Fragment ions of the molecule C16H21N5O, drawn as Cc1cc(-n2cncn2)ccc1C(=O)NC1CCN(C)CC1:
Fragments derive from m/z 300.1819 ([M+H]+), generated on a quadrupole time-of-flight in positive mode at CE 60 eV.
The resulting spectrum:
picco 77.039 int. 0.32; picco 78.034 int. 0.17; picco 98.097 int. 0.07; picco 103.054 int. 0.03; picco 104.050 int. 1.00; picco 131.061 int. 0.23; picco 132.045 int. 0.52; picco 134.071 int. 0.09; picco 158.072 int. 0.12; picco 159.056 int. 0.15; picco 186.067 int. 0.18
